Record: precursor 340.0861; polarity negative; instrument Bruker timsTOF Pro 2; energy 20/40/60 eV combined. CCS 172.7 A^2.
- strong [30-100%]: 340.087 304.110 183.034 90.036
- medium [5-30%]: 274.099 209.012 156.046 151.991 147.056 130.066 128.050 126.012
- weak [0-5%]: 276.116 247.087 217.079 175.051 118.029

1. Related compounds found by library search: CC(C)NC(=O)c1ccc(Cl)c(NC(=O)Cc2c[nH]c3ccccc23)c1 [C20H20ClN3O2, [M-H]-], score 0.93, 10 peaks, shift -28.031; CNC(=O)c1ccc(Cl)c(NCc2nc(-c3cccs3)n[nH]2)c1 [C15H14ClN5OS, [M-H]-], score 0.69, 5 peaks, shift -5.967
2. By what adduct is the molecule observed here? [M-H]-
3. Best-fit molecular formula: C18H16ClN3O2
4. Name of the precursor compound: 4-chloro-3-[2-(1H-indol-3-yl)acetamido]-N-methylbenzamide
5. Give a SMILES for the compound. CNC(=O)c1ccc(Cl)c(NC(=O)Cc2c[nH]c3ccccc23)c1
